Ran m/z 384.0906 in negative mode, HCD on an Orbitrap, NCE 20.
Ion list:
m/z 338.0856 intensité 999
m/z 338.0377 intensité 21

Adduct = [M+HCOO]-
Neutral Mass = 339.0929
Formula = C19H17NO3S
Smiles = CCCOC(=O)c1ccc(NC(=O)c2csc3ccccc23)cc1
